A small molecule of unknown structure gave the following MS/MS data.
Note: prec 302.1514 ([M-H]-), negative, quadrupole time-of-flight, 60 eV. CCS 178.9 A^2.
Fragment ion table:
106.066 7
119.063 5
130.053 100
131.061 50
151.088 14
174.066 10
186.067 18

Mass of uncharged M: 303.1583
Formula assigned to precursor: C16H20N3O3-
Dominant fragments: 186.067 C10H8N3O-, 174.066 C9H8N3O-, 131.061 C8H7N2-, 119.063 C7H7N2-, 106.066 C7H8N-
State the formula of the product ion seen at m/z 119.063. C7H7N2-
Composition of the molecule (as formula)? C16H21N3O3
What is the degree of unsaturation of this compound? 8
Identify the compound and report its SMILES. Cc1ccc(-c2noc(NCC3(CCO)CCOC3)n2)cc1
